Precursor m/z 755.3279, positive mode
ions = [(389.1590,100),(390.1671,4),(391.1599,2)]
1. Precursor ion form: [2M+Na]+
2. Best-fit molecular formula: C20H22N4O3
3. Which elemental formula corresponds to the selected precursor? C40H44N8NaO6+
4. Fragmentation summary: 389.1590 C20H22N4NaO3+
5. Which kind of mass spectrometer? Bruker timsTOF Pro 2
6. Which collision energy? 20 eV
7. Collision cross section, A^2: 270.5
